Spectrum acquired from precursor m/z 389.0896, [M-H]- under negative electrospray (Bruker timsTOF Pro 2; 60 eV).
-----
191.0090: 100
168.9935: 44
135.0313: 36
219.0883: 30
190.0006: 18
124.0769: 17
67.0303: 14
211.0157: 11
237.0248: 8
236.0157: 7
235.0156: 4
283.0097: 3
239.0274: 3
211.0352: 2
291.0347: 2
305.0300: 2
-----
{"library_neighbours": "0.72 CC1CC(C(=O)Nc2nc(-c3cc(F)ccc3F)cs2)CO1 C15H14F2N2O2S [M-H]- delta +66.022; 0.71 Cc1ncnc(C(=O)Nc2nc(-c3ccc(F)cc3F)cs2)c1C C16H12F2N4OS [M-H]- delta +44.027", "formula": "C18H16F2N4O2S", "precursor_ion": "C18H15F2N4O2S-", "fragments": "283.0097 C13H4FN4OS-; 211.0157 C9H5F2N2S-; 191.0090 C9H4FN2S-; 190.0006 C9H3FN2S-; 67.0303 C3H3N2-", "smiles": "c1cn(C2CCOCC2)nc1C(=O)Nc1nc(-c2c(F)cccc2F)cs1", "name": "N-[4-(2,6-difluorophenyl)-1,3-thiazol-2-yl]-1-(oxan-4-yl)-1H-pyrazole-3-carboxamide"}
